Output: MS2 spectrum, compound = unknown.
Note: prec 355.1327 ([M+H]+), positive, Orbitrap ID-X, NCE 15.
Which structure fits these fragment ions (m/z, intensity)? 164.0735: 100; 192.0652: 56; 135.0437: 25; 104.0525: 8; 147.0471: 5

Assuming [M+H]+, subtracting the adduct gives 355.1327 - 1.0073 = 354.1254 Da for the neutral.
Candidates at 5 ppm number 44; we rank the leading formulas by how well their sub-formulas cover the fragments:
C16H22N2O5S +1.4 ppm, 100%
C14H16F2N6O3 +0.6 ppm, 96%
C12H18F4N6S +1.3 ppm, 87%
C14H24F2N2O2S2 +2.0 ppm, 87%
C9H19F5N6OS -2.0 ppm, 84%
Fragment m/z 104.0525 (C4H10NS+) is derivable from C16H22N2O5S only; C14H16F2N6O3 lacks the atoms for it.
Most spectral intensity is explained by C16H22N2O5S; it sits at +1.4 ppm with RDBE 7.
Reading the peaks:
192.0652 C10H10NO3+, loss of C6H13NO2S
164.0735 C6H14NO2S+, loss of C10H9NO3
147.0471 C6H11O2S+, loss of C10H12N2O3
135.0437 C8H7O2+, loss of C8H16N2O3S; methylenedioxybenzyl or methoxybenzoyl
104.0525 C4H10NS+, loss of C12H13NO5
Suggested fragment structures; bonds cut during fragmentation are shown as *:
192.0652 *C(=O)CNC(=O)c1ccc(OC)cc1
164.0735 *NC(CCSC)C(=O)OC
147.0471 *C(CCSC)C(=O)OC
135.0437 *C(=O)c1ccc(OC)cc1
Answer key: methyl N-((4-methoxyphenyl)carbonyl)glycylmethioninate (C16H22N2O5S); SMILES COC(=O)C(CCSC)NC(=O)CNC(=O)c1ccc(OC)cc1
Alternative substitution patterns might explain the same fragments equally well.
